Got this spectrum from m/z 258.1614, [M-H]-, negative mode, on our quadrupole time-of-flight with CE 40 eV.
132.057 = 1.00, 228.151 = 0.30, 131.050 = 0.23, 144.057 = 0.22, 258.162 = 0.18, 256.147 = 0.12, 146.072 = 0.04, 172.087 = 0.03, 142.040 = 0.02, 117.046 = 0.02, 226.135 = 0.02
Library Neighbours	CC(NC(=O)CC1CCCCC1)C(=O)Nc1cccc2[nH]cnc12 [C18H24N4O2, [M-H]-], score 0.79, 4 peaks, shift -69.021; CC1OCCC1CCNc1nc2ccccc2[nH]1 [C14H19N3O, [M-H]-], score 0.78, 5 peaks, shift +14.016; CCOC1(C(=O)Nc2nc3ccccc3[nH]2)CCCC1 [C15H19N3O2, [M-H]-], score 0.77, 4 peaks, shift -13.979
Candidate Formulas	C15H21N3O (+0.8 ppm), C10H21F4N3 (+5.8 ppm), C14H26ClNO (-6.2 ppm); 6 CHNOPSFCl formulas within 10 ppm
Formula	C15H21N3O
Groups	alcohol, benzene ring, piperidine, imidazole
Smiles	OCC1(CC)CCCN(c2nc3ccccc3[nH]2)C1
